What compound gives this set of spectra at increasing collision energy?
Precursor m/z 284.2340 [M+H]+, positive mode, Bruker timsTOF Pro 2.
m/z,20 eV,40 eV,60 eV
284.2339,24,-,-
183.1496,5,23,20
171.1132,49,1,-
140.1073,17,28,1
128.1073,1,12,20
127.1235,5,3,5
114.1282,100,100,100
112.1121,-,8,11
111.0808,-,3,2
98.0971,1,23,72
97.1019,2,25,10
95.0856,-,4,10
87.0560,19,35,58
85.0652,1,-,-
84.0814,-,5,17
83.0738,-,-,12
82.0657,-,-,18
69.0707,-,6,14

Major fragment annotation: 183.1496 C10H19N2O+; 171.1132 C8H15N2O2+; 140.1073 C8H14NO+; 128.1073 C7H14NO+; 114.1282 C7H16N+; 112.1121 C7H14N+; 98.0971 C6H12N+; 97.1019 C7H13+. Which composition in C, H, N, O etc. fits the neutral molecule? C15H29N3O2. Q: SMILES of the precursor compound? CC1CCN(C(=O)NCCNC(=O)C(C)(C)C)CC1C.
